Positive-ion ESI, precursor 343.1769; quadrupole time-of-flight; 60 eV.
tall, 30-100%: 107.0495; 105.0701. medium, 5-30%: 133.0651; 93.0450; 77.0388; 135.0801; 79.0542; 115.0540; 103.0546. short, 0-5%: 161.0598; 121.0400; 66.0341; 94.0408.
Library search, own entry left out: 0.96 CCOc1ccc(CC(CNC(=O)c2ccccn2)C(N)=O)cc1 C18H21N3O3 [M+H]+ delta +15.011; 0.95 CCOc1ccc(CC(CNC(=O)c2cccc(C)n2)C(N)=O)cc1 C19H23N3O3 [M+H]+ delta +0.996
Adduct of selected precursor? [M+H]+
Formula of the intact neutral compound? C18H22N4O3
Major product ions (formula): 135.0801 C9H11O+, 133.0651 C9H9O+, 115.0540 C9H7+, 107.0495 C7H7O+, 105.0701 C8H9+, 93.0450 C5H5N2+, 79.0542 C6H7+, 77.0388 C6H5+
Characteristic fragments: 107.0495 = hydroxybenzyl; 77.0388 = phenyl
What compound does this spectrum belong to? 2-[(4-ethoxyphenyl)methyl]-3-[(5-methylpyrazin-2-yl)formamido]propanamide
Can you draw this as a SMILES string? CCOc1ccc(CC(CNC(=O)c2cnc(C)cn2)C(N)=O)cc1
